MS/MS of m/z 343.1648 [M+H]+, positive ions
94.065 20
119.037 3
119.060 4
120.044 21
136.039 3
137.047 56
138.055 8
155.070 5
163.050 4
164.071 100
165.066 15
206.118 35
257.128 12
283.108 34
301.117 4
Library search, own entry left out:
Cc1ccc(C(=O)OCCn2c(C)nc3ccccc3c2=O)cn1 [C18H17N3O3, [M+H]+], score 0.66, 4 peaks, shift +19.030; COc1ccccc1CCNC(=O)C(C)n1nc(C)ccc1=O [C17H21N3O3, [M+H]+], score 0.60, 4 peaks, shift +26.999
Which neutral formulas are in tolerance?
C19H22N2O4 (-1.3 ppm), C12H19FN8O3 (+3.2 ppm), C12H28ClN4O3P (-3.6 ppm), C14H25F3N2O2S (-4.0 ppm), C18H25F2O2P (+4.4 ppm); 27 CHNOPSFCl formulas within 5 ppm
Which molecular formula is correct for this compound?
C19H22N2O4
Can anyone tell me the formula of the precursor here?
C19H23N2O4+
Can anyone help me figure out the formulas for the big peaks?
283.108 C16H15N2O3+, 257.128 C15H17N2O2+, 206.118 C12H16NO2+, 165.066 C8H9N2O2+, 164.071 C9H10NO2+, 137.047 C7H7NO2+, 120.044 C7H6NO+, 94.065 C6H8N+
Key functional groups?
carboxylic acid, aniline nitrogen, benzene ring
Name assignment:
2-((2E)-2-((3-ethoxy-4-propan-2-yloxyphenyl)methylidene)hydrazinyl)benzoic acid
Candidate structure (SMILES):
CCOc1cc(C=NNc2ccccc2C(=O)O)ccc1OC(C)C
Which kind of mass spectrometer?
Orbitrap ID-X
Collision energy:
30% (normalized)
